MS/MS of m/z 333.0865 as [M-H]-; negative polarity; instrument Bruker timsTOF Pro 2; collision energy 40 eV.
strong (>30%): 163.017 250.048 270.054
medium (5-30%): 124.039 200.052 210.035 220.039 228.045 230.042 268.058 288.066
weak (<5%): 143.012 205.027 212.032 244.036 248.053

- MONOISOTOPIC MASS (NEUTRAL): 334.0941
- Precursor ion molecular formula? C14H13F4N2O3-
- For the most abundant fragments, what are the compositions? 270.054 C13H8F4NO-; 250.048 C13H7F3NO-; 163.017 C7H3F4-
- m/z 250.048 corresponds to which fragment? C13H7F3NO-
- Which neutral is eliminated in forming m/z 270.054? CH5NO2
- From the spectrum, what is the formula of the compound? C14H14F4N2O3
- Double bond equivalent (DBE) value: 7
- Structural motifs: amide, alcohol, benzene ring, piperidine, trifluoromethyl, aryl fluoride
- Which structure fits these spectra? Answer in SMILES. NC(=O)C1(O)CCCN(C(=O)c2cc(F)cc(C(F)(F)F)c2)C1
